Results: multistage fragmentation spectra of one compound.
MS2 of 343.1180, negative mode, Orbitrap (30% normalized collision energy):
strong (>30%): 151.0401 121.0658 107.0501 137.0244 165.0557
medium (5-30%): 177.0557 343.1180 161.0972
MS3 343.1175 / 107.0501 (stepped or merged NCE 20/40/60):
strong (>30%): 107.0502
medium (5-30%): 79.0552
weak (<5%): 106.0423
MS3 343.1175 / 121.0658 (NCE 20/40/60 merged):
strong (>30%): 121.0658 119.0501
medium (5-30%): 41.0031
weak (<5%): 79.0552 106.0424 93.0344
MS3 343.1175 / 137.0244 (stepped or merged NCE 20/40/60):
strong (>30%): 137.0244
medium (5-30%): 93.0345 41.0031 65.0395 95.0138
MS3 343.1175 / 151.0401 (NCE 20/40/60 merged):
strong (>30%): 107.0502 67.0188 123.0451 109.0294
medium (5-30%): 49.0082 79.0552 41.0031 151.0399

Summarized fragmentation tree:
C19H19O6-, minus C12H12O5 gives C7H7O-
C19H19O6-, minus C11H10O5 gives C8H9O-
C19H19O6-, minus C12H14O3 gives C7H5O3-
C19H19O6-, minus C11H12O3 gives C8H7O3-
ADDUCT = [M-H]-
FORMULA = C19H20O6
SMILES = O=C1OC2(O)CC(C)C3(CC(c4ccoc4)OC3=O)C3CCCC1=C32
